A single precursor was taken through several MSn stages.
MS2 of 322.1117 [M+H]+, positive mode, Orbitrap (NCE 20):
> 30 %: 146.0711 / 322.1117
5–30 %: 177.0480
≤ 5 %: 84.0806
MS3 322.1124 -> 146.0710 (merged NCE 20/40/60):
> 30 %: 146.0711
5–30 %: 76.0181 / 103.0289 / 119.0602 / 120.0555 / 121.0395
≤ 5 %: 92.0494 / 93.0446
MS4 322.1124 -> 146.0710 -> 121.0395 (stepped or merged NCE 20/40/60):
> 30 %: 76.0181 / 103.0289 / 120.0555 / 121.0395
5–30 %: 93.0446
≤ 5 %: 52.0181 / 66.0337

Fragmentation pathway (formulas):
C17H16N5S+ -(C9H8N2S)-> C8H8N3+
Formula: C17H15N5S
Smiles: c1(N2CCN(c3nsc4ccccc34)CC2)cccc(C#N)n1
